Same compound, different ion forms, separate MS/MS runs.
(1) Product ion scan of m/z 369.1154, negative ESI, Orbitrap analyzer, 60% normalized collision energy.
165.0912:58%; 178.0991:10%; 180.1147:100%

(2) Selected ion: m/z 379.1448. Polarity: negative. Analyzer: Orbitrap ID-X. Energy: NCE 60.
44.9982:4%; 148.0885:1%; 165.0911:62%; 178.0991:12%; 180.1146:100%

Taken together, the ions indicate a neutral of 334.1460 from 369.1154 as [M+Cl]-; 334.1466 from 379.1448 as [M+HCOO]-.
Formula: C16H22N4O2S
Fragments: from the [M+Cl]- precursor, 180.1147 C9H14N3O-; 178.0991 C9H12N3O-
Smiles: CC(NC(=O)Nc1cc(C2CCCOC2)nn1C)c1cccs1
